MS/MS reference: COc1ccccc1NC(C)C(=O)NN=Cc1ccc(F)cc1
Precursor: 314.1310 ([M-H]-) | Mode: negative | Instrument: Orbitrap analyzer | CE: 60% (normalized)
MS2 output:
DOMINANT, >30%: 41.998 109.045 134.060
INTERMEDIATE, 5-30%: 89.039 107.037 118.029 135.036 137.051
MINOR, <5%: 83.030 93.034 107.030 108.045 117.045 132.045 159.056 177.066
